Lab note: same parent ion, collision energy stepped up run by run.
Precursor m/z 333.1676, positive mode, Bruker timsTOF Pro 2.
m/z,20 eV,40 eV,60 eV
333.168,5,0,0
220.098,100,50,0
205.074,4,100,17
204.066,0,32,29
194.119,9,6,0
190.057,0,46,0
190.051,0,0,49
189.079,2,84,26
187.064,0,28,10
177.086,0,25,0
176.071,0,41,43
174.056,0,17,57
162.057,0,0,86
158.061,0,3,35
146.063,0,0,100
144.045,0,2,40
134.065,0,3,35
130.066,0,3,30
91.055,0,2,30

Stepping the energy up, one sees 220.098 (C12H14NO3+) lose its lead to 146.063 (C9H8NO+).
What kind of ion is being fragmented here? [M+H]+
Fragment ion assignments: 220.098 C12H14NO3+; 204.066 C11H10NO3+; 190.051 C10H8NO3+; 176.071 C10H10NO2+; 174.056 C10H8NO2+; 162.057 C9H8NO2+; 158.061 C10H8NO+; 146.063 C9H8NO+
Determine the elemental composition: C15H20N6O3
SMILES: COc1cc2c(cc1OC)CN(C(=O)NCc1nnn(C)n1)CC2
